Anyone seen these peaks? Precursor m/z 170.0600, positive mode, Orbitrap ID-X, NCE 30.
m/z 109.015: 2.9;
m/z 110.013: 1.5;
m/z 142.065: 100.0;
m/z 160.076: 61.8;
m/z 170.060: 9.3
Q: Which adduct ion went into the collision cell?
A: [M+H-H2O]+
Q: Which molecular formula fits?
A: C11H9NO2
Q: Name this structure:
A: Quinolin-8-yl-acetic acid
Q: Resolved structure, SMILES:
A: O=C(O)Cc1cccc2cccnc12
